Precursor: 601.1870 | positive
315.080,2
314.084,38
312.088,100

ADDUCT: [2M+Na]+
FORMULA: C15H16ClN3O
INSTRUMENT: Bruker timsTOF Pro 2
COLLISION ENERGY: stepped 20/40/60 eV
CCS: 249.0
